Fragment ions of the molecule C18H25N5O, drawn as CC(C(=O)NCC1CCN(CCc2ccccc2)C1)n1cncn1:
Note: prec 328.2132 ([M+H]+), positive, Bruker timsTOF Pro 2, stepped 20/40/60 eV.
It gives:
strong (>30%): 105.070 [C8H9+] 328.214 [C18H26N5O+]
medium (5-30%): 77.039 [C6H5+] 79.055 [C6H7+] 103.054 [C8H7+]
weak (<5%): 174.128 [C12H16N+] 186.128 [C13H16N+] 188.144 [C13H18N+] 215.155 [C14H19N2+] 236.151 [C11H18N5O+]
